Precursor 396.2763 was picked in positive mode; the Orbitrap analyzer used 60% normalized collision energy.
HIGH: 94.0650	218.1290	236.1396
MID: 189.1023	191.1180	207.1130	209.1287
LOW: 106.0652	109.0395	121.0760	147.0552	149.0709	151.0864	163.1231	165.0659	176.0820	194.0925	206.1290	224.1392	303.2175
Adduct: [M+H]+
Neutral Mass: 395.2685
Precursor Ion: C23H34N5O+
Fragments: 218.1290 C12H16N3O+; 206.1290 C11H16N3O+; 191.1180 C11H15N2O+; 189.1023 C11H13N2O+; 176.0820 C9H10N3O+; 149.0709 C8H9N2O+; 147.0552 C8H7N2O+; 94.0650 C6H8N+
Formula: C23H33N5O
Rdbe: 10
Groups: amide; secondary amine; pyridine; piperidine; pyrazole
Smiles: C1CCCCN1C(=O)c1nn(CCC)c2c1CC(NCCc1ccncc1)CC2
